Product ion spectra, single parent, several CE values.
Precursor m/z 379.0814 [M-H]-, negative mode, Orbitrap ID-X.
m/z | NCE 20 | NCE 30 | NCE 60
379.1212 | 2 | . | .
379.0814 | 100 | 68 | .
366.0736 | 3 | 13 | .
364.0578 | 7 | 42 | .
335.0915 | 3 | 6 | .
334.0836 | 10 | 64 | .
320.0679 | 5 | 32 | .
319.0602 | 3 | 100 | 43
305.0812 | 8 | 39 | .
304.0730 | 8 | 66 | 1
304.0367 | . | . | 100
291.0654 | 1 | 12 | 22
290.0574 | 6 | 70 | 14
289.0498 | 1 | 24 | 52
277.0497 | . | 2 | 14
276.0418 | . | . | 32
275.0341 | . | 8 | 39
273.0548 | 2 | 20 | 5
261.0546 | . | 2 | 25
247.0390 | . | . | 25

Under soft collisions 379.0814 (C21H15O7-) leads; under hard collisions 304.0367 (C18H8O5-) leads.
1. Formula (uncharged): C21H16O7
2. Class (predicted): Arylnaphthalene lignans
3. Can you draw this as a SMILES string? COc1cc2c(O)c3c(c(-c4ccc5c(c4)OCO5)c2cc1OC)C(=O)OC3
4. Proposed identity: Diphyllin
5. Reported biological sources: Cleistanthus collinus, Justicia procumbens, Taiwania cryptomerioides, among others
